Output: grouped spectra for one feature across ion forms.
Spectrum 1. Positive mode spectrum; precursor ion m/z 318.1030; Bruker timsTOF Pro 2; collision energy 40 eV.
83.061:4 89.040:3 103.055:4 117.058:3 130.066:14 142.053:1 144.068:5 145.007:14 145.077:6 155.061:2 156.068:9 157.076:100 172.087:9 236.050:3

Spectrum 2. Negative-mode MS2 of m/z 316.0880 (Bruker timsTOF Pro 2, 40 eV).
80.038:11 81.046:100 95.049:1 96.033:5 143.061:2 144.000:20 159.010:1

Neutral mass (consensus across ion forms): 317.0957 from 318.1030 as [M+H]+; 317.0953 from 316.0880 as [M-H]-
FORMULA: C14H15N5O2S
FRAGMENTS: from the [M-H]- precursor, 81.046 C4H5N2-, 80.038 C4H4N2-
SMILES: c1cnn(-c2cccc(CNS(=O)(=O)c3cn[nH]c3C)c2)c1
